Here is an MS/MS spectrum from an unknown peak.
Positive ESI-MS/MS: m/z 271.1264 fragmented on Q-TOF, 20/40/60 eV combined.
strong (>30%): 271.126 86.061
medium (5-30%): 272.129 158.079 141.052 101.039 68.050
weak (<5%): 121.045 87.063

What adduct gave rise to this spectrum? [M+H]+. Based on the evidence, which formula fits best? C13H16F2N2O2. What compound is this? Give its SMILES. O=C(NCCc1c(F)cccc1F)C1CC(O)CN1.
